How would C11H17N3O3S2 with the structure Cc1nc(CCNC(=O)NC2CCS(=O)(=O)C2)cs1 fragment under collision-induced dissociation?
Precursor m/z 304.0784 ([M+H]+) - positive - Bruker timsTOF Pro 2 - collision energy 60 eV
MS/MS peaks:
mz_values = [82.0659, 85.0115, 113.0302, 114.0379, 126.0379];
intensity_values = [0.02, 0.84, 0.05, 0.28, 1.00];
Ion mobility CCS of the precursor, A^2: 168.9
